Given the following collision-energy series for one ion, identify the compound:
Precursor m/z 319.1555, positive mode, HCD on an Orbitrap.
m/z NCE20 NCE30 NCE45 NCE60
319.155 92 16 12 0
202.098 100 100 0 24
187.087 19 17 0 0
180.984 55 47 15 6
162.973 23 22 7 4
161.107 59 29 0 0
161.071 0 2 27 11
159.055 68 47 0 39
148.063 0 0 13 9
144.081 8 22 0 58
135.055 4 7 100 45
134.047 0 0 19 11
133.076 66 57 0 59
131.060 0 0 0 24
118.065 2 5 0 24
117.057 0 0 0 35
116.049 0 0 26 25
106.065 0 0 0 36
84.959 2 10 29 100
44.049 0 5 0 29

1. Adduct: [M+H]+
2. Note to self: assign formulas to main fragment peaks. 202.098 C11H12N3O+, 187.087 C11H11N2O+, 161.107 C10H13N2+, 161.071 C9H9N2O+, 159.055 C9H7N2O+, 144.081 C10H10N+, 133.076 C8H9N2+, 131.060 C8H7N2+
3. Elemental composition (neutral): C19H18N4O
4. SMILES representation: O=C(NCCn1ccc2ccccc21)Nc1c[nH]c2ccccc12
